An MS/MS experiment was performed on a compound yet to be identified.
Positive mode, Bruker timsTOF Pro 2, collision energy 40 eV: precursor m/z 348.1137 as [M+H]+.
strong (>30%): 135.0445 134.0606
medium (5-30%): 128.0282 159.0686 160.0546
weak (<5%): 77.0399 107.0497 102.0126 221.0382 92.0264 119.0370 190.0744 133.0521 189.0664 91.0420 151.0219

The [M+H]+ assignment implies a neutral mass of 348.1137 - 1.0073 = 347.1064 Da.
Formula: C15H17N5O3S, +3.5 ppm, RDBE 10 (one of 81 candidates at 10 ppm).
Major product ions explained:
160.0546 C5H10N3OS+, loss of C10H8N2O2
128.0282 C4H6N3S+, loss of C11H12N2O3
107.0497 C7H7O+, loss of C8H11N5O2S
77.0399 C6H5+, loss of C9H13N5O3S; phenyl
Annotated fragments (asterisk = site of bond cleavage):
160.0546 *Sc1nncn1CCOC
107.0497 *c1ccc(OC)cc1
77.0399 *c1ccc(*)cc1
Solution: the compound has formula C15H17N5O3S and SMILES COCCn1cnnc1SCc1noc(-c2ccc(OC)cc2)n1.
